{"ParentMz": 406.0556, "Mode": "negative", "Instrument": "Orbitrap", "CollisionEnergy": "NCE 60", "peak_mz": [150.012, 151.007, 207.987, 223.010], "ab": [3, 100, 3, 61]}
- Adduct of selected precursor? [M+Cl]-
- From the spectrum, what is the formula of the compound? C19H18ClN3OS
- 2D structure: O=C(Cc1csc(Nc2cccc(Cl)c2)n1)NCCc1ccccc1
